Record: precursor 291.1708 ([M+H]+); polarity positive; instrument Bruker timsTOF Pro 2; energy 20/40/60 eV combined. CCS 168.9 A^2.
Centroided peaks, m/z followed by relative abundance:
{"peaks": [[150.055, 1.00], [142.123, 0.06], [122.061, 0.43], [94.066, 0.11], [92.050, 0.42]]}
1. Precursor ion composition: C16H23N2O3+
2. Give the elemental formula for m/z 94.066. C6H8N+
3. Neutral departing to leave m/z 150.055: C8H15NO
4. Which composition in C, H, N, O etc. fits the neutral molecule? C16H22N2O3
5. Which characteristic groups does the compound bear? amide, pyridine, pyrrolidine
6. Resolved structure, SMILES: Cc1cccn(CC(=O)N2CCC3(CCCOC3)C2)c1=O
